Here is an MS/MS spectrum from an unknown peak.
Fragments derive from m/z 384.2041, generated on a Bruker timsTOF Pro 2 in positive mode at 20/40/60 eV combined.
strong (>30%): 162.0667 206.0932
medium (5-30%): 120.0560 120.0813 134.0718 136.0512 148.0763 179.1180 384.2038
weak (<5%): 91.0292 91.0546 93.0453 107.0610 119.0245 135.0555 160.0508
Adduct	[M+H]+
Neutral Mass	383.1957
Precursor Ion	C20H26N5O3+
Fragments	206.0932 C10H12N3O2+, 179.1180 C10H15N2O+, 162.0667 C8H8N3O+, 148.0763 C9H10NO+, 136.0512 C6H6N3O+, 134.0718 C7H8N3+, 120.0813 C8H10N+, 120.0560 C6H6N3+
Formula	C20H25N5O3
Rdbe	11
Groups	amide, aniline nitrogen, urea, benzene ring, pyridine, morpholine
Smiles	CNC(=O)c1ccc(CN(C)C(=O)Nc2cccnc2N2CCOCC2)cc1
Name	N-methyl-4-{[methyl({[2-(morpholin-4-yl)pyridin-3-yl]carbamoyl})amino]methyl}benzamide
